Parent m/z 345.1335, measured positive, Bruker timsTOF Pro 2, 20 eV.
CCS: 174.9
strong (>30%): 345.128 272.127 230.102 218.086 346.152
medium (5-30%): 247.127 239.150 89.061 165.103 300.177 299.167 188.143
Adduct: [M+K]+
Neutral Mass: 306.1692
Formula: C15H22N4O3
Smiles: Cc1nccnc1CCNC(=O)CN1CCCCC(O)C1=O
